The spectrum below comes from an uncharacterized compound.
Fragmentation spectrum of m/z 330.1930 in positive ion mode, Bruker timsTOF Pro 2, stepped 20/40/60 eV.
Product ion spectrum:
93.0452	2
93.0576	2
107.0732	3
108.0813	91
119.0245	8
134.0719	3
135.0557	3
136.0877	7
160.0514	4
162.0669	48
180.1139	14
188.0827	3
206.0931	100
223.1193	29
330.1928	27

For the [M+H]+ case the neutral comes to 330.1930 - 1.0073 = 329.1857 Da.
Filtering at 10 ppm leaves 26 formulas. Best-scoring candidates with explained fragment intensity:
C12H26F3N5S -1.1 ppm, 62%
C17H23N5O2 +1.7 ppm, 100%
C12H24ClN9 +4.3 ppm, 100%
C15H22F3N5 +9.1 ppm, 68%
Both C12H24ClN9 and C17H23N5O2 rationalize the MS/MS pattern to the same extent, and the correct formula is C17H23N5O2 (+1.7 ppm, RDBE 9).
MS2 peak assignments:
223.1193 C10H15N4O2+, loss of C7H9N
206.0931 C10H12N3O2+, loss of C7H12N2
180.1139 C9H14N3O+, loss of C8H10N2O
162.0669 C8H8N3O+, loss of C9H16N2O
136.0877 C7H10N3+, loss of C10H14N2O2
119.0245 C6H3N2O+, loss of C11H21N3O
108.0813 C7H10N+, loss of C10H14N4O2
Spectrum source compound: Cc1ccc(CNC(=O)Nc2ccc(N3CCOCC3)nc2)n1C, C17H23N5O2.
